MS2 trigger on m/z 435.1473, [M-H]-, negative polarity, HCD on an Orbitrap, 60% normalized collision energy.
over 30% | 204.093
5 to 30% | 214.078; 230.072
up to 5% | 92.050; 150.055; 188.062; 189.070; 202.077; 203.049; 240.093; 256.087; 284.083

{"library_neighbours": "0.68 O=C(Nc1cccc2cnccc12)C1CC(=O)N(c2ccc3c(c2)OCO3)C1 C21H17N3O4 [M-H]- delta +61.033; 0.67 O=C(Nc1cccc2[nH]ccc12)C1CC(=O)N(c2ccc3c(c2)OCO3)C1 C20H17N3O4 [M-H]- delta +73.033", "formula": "C23H21FN4O4", "fragments": "214.078 C12H9FN3-", "smiles": "CCc1c(-c2ccc(F)cc2)nn2c1NC(=O)C2CC(=O)Nc1ccccc1C(=O)OC"}
